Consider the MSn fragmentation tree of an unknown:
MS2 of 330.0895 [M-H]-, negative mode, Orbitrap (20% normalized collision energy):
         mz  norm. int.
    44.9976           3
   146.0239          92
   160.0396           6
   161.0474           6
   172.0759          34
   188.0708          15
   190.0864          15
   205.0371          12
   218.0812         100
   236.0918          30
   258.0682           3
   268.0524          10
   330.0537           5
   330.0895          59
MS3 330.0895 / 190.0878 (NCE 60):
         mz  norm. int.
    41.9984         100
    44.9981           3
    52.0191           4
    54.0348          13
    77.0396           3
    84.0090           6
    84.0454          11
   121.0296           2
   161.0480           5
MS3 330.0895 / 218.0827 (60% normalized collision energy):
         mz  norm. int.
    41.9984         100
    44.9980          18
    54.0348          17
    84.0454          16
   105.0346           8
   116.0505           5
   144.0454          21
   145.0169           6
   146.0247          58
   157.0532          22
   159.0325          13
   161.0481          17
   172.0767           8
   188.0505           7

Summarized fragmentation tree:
C18H17ClNO3-, minus C7H5ClO gives C11H12NO2-
C18H17ClNO3-, minus C6H5Cl gives C12H12NO3-
Q: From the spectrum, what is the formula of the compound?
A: C18H18ClNO3
Q: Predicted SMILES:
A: c1cccc(C(=O)NC(CC)CO)c1C(=O)c1ccc(Cl)cc1
